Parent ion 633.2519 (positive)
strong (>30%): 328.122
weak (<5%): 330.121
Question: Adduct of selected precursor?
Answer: [2M+Na]+
Question: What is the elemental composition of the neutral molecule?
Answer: C14H19N5OS
Question: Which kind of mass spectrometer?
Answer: Bruker timsTOF Pro 2
Question: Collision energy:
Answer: 20 eV
Question: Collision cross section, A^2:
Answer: 248.0
